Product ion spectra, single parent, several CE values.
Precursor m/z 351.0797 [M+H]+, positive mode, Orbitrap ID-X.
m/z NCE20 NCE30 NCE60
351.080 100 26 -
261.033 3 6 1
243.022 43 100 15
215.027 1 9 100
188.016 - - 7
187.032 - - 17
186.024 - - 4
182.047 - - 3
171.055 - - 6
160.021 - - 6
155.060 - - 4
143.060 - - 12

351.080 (C19H15N2O3S+) is most intense at low collision energy but is overtaken by 215.027 (C11H7N2OS+) at high collision energy.
{"fragments": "243.022 C12H7N2O2S+; 215.027 C11H7N2OS+; 187.032 C10H7N2S+", "formula": "C19H14N2O3S", "smiles": "Cc1cccc(OC(=O)c2sc3nc(-c4ccco4)ccc3c2N)c1"}
